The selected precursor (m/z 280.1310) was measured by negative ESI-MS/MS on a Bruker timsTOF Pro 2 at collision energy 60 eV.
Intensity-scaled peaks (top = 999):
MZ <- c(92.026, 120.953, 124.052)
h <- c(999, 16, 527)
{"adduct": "[M-H]-", "neutral_mass": "281.1376", "precursor_ion": "C13H18N3O4-", "fragments": "124.052 C5H6N3O-; 92.026 C4H2N3-", "formula": "C13H19N3O4", "rdbe": "6", "groups": "carboxylic acid; methoxy; pyrimidine", "smiles": "n1ccc(OC)nc1NCC(C(=O)O)C1CCOCC1", "name": "3-[(4-methoxypyrimidin-2-yl)amino]-2-(oxan-4-yl)propanoic acid"}
